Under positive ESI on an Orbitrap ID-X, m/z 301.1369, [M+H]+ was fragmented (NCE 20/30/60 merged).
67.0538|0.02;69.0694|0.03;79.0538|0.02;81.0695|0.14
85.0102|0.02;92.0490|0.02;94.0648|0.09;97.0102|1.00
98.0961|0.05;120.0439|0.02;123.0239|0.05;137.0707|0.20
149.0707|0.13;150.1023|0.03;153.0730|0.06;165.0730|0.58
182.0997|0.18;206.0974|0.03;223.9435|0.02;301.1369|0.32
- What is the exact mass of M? 300.1296
- Elemental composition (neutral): C17H20N2OS
- Major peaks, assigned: 165.0730 C10H13S+, 137.0707 C7H9N2O+, 97.0102 C5H5S+
- Identify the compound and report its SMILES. O=C(NCC1(c2cccs2)CCCC1)Nc1ccccc1
